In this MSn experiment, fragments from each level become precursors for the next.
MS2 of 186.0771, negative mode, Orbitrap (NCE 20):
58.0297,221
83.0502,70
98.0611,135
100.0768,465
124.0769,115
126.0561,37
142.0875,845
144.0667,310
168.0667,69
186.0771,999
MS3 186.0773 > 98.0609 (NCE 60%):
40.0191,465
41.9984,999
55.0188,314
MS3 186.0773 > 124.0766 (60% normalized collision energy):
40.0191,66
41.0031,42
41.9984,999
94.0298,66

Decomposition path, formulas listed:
C8H12NO4- -(C3H4O3)-> C5H8NO-
C8H12NO4- -(CH2O3)-> C7H10NO-
{"adduct": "[M-H]-", "formula": "C8H13NO4", "smiles": "CC(=O)NC(C)C(=O)CCC(=O)O", "name": "Alaremycin 2"}
